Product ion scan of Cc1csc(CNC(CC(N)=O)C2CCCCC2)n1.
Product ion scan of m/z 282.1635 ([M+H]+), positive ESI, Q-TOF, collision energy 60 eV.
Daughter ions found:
70.995 (24%)
72.003 (48%)
85.010 (15%)
91.054 (12%) <C7H7+>
93.070 (10%) <C7H9+>
95.086 (34%) <C7H11+>
100.022 (38%) <C4H6NS+>
112.022 (100%) <C5H6NS+>
